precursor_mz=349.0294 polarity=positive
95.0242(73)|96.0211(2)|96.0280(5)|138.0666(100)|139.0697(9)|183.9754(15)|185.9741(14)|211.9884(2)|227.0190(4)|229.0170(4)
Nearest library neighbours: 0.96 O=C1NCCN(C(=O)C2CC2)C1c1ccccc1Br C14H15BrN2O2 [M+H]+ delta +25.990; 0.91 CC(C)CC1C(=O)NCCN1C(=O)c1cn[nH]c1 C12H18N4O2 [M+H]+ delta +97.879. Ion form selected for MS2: [M+H]+. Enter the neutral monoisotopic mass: 348.0222. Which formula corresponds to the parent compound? C14H13BrN4O2. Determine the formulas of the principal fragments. 227.0190 C9H12BrN2+; 183.9754 C7H7BrN+; 138.0666 C6H8N3O+; 95.0242 C4H3N2O+. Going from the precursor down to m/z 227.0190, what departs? C5H2N2O2. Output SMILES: c1cccc(Br)c1C1C(=O)NCCN1C(=O)c1cn[nH]c1. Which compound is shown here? 3-(2-bromophenyl)-4-(1H-pyrazole-4-carbonyl)piperazin-2-one. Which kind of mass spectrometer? Bruker timsTOF Pro 2. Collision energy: 40 eV. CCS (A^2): 167.2.
